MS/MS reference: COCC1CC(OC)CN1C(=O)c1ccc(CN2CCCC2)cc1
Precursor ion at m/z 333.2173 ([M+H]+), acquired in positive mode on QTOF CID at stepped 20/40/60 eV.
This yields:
> 30 %	110.061, 163.075, 233.136, 234.150, 262.147, 333.216
5–30 %	105.068
Collision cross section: 193.8
